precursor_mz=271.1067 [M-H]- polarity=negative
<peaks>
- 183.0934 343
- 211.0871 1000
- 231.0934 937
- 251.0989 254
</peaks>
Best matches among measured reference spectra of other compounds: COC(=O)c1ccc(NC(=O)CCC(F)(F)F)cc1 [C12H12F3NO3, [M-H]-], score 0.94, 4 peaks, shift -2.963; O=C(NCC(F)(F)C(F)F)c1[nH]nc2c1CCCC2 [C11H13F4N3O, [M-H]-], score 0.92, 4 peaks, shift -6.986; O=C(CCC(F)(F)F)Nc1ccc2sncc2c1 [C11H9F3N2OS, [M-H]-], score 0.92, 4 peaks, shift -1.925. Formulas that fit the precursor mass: C13H15F3N2O (+1.2 ppm), C11H20F3O2P (-4.9 ppm), C9H22FN2O2PS (+5.9 ppm); 25 CHNOPSFCl formulas within 10 ppm. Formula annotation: C13H15F3N2O. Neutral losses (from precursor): FH (hydrogen fluoride) to 251.0989. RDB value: 6. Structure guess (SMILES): C1CNc2ccc(NC(=O)CCC(F)(F)F)cc2C1. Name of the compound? 4,4,4-trifluoro-N-(1,2,3,4-tetrahydroquinolin-6-yl)butanamide. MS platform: Bruker timsTOF Pro 2. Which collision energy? 20 eV. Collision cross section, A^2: 163.8.
